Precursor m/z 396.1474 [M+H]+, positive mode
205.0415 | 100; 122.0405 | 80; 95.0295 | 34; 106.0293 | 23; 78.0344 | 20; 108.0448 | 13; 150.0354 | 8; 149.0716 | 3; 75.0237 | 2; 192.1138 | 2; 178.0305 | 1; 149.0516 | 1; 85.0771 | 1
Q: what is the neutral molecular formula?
C20H18FN5O3
Canonical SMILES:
O=C(c1cccnc1)N1CCN(C(=O)c2nn(-c3ccc(F)cc3)cc2O)CC1
MS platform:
Bruker timsTOF Pro 2
CE:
60 eV
CCS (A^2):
193.3
